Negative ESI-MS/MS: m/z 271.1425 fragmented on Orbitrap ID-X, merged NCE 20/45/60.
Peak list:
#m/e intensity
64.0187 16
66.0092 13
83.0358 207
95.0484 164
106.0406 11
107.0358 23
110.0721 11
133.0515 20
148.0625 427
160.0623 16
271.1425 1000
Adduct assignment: [M-H]-
What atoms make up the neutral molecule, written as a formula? C12H16N8
Compound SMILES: Cc1cc(NCCc2nnc(C)n2C)n2ncnc2n1
